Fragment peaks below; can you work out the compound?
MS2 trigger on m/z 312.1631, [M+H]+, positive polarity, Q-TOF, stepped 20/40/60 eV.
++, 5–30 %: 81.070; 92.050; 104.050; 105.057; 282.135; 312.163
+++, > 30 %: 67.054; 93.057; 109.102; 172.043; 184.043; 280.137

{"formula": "C16H25NO3S", "smiles": "COCCC1(CNc2ccccc2S(C)(=O)=O)CCCC1", "name": "2-methanesulfonyl-N-{[1-(2-methoxyethyl)cyclopentyl]methyl}aniline"}
